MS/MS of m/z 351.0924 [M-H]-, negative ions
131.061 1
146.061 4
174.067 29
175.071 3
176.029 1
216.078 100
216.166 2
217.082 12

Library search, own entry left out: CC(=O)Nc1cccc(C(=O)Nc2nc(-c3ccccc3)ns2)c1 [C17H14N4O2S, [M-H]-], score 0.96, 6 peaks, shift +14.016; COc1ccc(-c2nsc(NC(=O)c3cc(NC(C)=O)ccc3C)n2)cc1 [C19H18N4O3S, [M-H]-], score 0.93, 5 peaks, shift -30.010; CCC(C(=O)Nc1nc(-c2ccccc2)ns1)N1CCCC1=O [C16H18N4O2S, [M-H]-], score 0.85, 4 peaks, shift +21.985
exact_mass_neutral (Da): 352.0994
Top-ranked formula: C18H16N4O2S
Annotation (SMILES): CC(=O)Nc1cc(C(=O)Nc2nc(-c3ccccc3)ns2)ccc1C
Name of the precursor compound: 3-acetamido-4-methyl-N-(3-phenyl-1,2,4-thiadiazol-5-yl)benzamide
Instrument: Bruker timsTOF Pro 2
Which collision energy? 40 eV
CCS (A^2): 191.2
